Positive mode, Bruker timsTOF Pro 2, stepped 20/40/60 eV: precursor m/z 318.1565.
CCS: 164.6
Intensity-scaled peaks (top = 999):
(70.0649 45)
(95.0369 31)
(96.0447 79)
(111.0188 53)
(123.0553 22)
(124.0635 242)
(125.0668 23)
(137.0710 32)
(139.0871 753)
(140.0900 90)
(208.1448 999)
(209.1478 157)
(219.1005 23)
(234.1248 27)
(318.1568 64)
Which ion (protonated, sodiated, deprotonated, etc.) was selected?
[M+H]+
Elemental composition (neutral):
C15H19N5O3
Resolved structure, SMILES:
c1(NC(=O)N2CCC(Oc3cccnc3N(C)C)C2)ccon1
